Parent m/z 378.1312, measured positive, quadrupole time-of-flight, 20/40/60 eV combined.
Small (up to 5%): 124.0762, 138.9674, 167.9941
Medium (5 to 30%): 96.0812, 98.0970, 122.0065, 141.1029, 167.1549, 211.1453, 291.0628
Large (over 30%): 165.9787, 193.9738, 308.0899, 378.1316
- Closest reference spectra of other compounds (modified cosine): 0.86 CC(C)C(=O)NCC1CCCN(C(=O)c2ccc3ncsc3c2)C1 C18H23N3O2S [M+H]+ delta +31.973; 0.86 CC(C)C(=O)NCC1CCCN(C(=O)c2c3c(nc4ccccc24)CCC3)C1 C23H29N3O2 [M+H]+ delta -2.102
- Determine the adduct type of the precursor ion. [M+H]+
- Formula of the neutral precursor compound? C18H23N3O2S2
- SMILES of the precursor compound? CCCC(=O)NCC1CCCN(C(=O)c2cnc(-c3ccsc3)s2)C1
- Compound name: N-({1-[2-(thiophen-3-yl)-1,3-thiazole-5-carbonyl]piperidin-3-yl}methyl)butanamide
